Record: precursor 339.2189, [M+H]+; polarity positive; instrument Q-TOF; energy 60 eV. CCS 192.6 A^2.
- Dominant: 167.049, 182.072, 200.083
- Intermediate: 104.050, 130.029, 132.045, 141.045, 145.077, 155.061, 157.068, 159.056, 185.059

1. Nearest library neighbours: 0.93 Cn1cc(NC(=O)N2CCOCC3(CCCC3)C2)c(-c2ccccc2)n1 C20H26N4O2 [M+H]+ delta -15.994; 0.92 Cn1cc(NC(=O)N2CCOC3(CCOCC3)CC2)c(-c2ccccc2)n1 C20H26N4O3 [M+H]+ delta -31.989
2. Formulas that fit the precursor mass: C20H26N4O (+2.8 ppm), C16H34O5S (-3.2 ppm), C14H28F2N4O3 (-3.9 ppm), C17H30N4OS (-7.1 ppm); 24 CHNOPSFCl formulas within 10 ppm
3. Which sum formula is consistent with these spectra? C20H26N4O
4. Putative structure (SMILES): c1cccc(-c2nn(C)cc2NC(=O)N2CCC3(CCCCC3)C2)c1
